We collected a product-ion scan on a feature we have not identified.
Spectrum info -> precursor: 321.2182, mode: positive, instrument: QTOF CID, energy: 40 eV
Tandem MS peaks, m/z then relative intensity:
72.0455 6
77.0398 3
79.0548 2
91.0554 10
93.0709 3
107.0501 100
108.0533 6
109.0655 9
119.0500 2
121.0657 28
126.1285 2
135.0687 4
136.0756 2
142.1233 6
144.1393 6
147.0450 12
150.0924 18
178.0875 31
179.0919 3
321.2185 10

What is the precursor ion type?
[M+H]+
Give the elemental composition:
C18H28N2O3
Proposed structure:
CCCC1(CO)CCN(Cc2ccccc2OCC(=O)NC)C1
Molecule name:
2-(2-{[3-(hydroxymethyl)-3-propylpyrrolidin-1-yl]methyl}phenoxy)-N-methylacetamide
